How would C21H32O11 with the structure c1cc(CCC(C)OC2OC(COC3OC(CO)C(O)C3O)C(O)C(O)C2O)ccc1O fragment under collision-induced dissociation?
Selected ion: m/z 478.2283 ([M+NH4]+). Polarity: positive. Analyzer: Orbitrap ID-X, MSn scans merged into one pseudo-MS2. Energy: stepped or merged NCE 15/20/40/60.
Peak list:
# >30%
85.028 [C4H5O2+],107.049 [C7H7O+],149.096 [C10H13O+]
# 5-30%
145.050 [C6H9O4+],173.060 [C11H9O2+],233.118 [C14H17O3+],275.128 [C16H19O4+],329.160 [C16H25O7+]
